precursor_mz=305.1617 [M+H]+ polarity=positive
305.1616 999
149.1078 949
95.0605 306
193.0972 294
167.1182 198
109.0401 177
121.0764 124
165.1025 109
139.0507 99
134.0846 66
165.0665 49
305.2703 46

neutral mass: 304.1535
formula: C15H20N4O3
fragments: 193.0972 C10H13N2O2+; 149.1078 C9H13N2+; 95.0605 C5H7N2+
smiles: Cc1noc(C)c1NC(=O)C1CCCOC1c1cnn(C)c1
instrument: Bruker timsTOF Pro 2
collision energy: 20 eV
ccs: 176.2
